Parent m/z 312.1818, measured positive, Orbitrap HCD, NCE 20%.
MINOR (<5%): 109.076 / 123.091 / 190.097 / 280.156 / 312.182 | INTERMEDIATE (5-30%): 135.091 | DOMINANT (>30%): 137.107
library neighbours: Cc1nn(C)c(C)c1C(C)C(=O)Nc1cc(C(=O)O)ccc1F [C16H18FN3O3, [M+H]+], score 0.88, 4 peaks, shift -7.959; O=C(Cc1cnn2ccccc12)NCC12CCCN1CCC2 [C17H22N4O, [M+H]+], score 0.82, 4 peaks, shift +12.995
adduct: [M+H]+
candidate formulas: C17H21N5O (-0.3 ppm), C17H29NS2 (+1.2 ppm), C9H25N7O3S (+1.8 ppm), C12H21F4N5 (+3.9 ppm); 10 CHNOPSFCl formulas within 5 ppm
formula: C17H21N5O
fragments: 137.107 C8H13N2+, 135.091 C8H11N2+, 123.091 C7H11N2+
smiles: O=C(c1cn2ccccc2n1)N(C)Cc1cc(C)nn1CCC
